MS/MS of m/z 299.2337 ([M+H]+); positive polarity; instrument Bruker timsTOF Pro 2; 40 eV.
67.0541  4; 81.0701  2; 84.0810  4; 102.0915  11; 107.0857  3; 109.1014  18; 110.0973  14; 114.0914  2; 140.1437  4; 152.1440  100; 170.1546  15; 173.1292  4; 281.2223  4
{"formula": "C16H30N2O3", "fragments": "170.1546 C10H20NO+, 152.1440 C10H18N+, 110.0973 C7H12N+, 109.1014 C8H13+, 102.0915 C5H12NO+", "rdbe": "3", "groups": "amide, alcohol, tertiary amine, piperidine", "smiles": "CC1CCC(O)(CN(C)CC(=O)N2CCC(O)CC2)CC1"}
